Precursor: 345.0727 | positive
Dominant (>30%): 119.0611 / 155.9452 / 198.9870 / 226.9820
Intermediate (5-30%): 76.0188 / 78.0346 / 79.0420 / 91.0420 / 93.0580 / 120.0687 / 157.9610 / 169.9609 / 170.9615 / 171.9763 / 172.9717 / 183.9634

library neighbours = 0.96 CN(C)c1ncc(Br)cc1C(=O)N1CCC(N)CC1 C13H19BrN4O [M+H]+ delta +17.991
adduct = [M+H]+
neutral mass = 344.0648
formula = C13H18BrFN4O
precursor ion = C13H19BrFN4O+
smiles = CN(C)c1ncc(Br)cc1C(=O)NCC1CC(F)CN1
name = 5-bromo-2-(dimethylamino)-N-{[(2S,4S)-4-fluoropyrrolidin-2-yl]methyl}pyridine-3-carboxamide
instrument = Bruker timsTOF Pro 2
collision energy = 60 eV
ccs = 167.8
